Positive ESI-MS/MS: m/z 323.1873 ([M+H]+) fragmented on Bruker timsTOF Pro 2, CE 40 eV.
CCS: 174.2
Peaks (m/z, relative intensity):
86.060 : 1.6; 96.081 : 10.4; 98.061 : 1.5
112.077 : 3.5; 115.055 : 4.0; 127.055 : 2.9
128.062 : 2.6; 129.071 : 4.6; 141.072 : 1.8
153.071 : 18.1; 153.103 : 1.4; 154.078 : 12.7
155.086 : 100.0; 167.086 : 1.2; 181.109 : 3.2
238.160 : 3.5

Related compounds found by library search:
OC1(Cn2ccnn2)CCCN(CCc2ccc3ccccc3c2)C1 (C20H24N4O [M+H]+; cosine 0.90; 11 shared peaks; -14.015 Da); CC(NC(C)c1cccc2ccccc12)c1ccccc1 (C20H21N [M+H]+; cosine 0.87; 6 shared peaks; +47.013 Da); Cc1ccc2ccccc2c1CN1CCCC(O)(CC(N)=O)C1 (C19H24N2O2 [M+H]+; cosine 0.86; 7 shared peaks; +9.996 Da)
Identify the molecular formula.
C19H22N4O
Can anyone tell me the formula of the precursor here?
C19H23N4O+
How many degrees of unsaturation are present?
11
Structure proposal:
OC1(Cn2ccnn2)CCN(CCc2ccc3ccccc3c2)C1
